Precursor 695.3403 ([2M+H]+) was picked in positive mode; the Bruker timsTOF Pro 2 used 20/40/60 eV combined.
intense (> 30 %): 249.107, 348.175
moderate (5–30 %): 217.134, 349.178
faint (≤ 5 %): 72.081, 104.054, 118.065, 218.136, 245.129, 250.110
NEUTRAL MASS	347.1667
PRECURSOR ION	C36H51N6O4S2+
FRAGMENTS	249.107 C13H17N2OS+, 245.129 C14H17N2O2+, 217.134 C13H17N2O+
FORMULA	C18H25N3O2S
RDBE	8
GROUPS	amide, aniline nitrogen, thioether, benzene ring
SMILES	CN(C(=O)CNc1ccc(CC(=O)N2CCSCC2)cc1)C1CC1
